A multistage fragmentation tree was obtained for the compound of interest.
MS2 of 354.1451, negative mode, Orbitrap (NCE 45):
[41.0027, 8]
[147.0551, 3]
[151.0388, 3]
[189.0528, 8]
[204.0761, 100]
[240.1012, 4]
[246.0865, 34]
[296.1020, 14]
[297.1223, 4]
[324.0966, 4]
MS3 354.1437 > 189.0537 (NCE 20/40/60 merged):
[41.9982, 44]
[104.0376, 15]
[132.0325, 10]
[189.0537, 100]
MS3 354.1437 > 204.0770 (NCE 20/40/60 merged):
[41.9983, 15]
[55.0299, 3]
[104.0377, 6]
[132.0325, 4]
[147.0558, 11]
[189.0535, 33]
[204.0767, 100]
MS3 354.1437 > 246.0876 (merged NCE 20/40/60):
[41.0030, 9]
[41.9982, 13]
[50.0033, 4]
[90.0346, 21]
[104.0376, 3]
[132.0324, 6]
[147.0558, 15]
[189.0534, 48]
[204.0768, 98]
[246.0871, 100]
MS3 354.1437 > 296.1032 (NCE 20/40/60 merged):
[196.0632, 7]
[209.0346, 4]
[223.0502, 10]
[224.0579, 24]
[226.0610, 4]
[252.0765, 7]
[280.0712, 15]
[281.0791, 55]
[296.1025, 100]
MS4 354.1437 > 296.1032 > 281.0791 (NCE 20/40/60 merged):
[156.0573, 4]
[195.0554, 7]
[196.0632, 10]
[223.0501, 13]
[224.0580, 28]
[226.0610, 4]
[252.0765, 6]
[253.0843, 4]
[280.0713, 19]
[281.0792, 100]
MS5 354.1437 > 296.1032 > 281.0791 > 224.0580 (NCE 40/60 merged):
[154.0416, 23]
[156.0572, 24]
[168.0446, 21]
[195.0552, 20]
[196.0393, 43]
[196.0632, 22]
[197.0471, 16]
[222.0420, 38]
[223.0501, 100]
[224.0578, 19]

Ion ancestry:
C19H20N3O4- -(C10H13O2)-> C9H7N3O2-
C19H20N3O4- -(C9H10O2)-> C10H10N3O2-
C19H20N3O4- -(C7H8O)-> C12H12N3O3-
C19H20N3O4- -(C3H6O)-> C16H14N3O3- -(CH3)-> C15H11N3O3- -(C2H3NO)-> C13H8N2O2-
{"adduct": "[M-H]-", "formula": "C19H21N3O4", "smiles": "COc1ccc(C2=C(C(C)=O)C(C)Nc3c2c(=O)n(C)c(=O)n3C)cc1"}
